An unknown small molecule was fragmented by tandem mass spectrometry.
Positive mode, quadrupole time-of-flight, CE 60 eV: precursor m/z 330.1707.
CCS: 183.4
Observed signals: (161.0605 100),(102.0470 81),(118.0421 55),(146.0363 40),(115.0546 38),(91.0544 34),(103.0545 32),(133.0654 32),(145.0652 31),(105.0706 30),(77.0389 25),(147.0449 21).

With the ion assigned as [M+H]+, the free molecule has mass 330.1707 - 1.0073 = 329.1634.
10 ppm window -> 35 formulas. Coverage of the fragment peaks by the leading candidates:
C19H23NO4 +2.2 ppm, 100%
C17H20FN5O -5.4 ppm, 100%
C12H20FN7O3 +6.9 ppm, 100%
Equal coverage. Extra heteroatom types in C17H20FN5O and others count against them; C19H23NO4 stands (+2.2 ppm, RDBE 9).
Consistent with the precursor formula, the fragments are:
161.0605 C10H9O2+, loss of C9H15NO2
146.0363 C9H6O2+, loss of C10H18NO2
133.0654 C9H9O+, loss of C10H15NO3
118.0421 C8H6O+, loss of C11H18NO3
115.0546 C9H7+, loss of C10H17NO4
103.0545 C8H7+, loss of C11H17NO4
102.0470 C8H6+, loss of C11H18NO4
Cleaved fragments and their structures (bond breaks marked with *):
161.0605 *Cc1cc(=O)oc2cc(*)ccc12
146.0363 *c1ccc2c(*)cc(=O)oc2c1
ID: CCCN(CC1CC1)C(=O)Cc1cc(=O)oc2cc(OC)ccc12  FORMULA: C19H23NO4
